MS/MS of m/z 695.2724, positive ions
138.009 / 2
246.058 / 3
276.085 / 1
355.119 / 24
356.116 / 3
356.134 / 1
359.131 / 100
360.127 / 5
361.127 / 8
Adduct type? [2M+Na]+. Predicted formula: C16H21FN4OS. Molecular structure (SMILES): CC(Sc1nncn1C)C(=O)NCC(C)(C)c1ccccc1F. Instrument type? Bruker timsTOF Pro 2. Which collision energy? stepped 20/40/60 eV. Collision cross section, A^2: 255.0.
